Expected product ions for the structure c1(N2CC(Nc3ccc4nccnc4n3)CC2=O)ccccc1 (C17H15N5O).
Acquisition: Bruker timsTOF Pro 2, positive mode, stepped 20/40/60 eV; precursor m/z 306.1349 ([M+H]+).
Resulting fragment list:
77.038:79[C6H5+] 104.050:120[C7H6N+] 105.070:28 115.054:39[C9H7+] 117.057:139[C8H7N+] 130.040:81[C7H4N3+] 130.065:32[C9H8N+] 131.072:22[C9H9N+] 132.081:181[C9H10N+] 147.067:494[C7H7N4+] 160.076:999[C10H10NO+]
